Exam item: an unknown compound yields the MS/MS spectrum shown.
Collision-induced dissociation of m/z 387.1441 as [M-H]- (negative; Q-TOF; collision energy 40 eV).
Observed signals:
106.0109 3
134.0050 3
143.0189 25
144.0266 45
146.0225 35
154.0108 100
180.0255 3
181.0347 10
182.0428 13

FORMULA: C20H19F3N4O
GROUPS: amide; aniline nitrogen; benzene ring; pyrazole; aryl fluoride
SMILES: Cc1nn(-c2ccccc2)c(C)c1NC(C)C(=O)Nc1ccc(F)c(F)c1F
